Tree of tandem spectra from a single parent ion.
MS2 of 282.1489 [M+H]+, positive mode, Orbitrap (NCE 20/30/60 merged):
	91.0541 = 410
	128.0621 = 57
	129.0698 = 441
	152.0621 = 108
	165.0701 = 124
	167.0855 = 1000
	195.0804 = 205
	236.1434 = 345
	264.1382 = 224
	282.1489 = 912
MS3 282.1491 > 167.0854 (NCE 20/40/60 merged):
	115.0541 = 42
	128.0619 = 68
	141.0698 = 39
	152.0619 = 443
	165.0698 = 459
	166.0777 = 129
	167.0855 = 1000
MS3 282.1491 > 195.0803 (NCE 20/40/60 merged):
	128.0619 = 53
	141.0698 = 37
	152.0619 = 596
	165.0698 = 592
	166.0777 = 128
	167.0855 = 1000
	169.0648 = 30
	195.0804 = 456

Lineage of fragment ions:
C18H20NO2+ -(C5H9NO2)-> C13H11+
C18H20NO2+ -(C4H9NO)-> C14H11O+
Anyone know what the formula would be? C18H19NO2
Connectivity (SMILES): O=C(O)C(c1ccccc1)(c1ccccc1)C1CCNC1
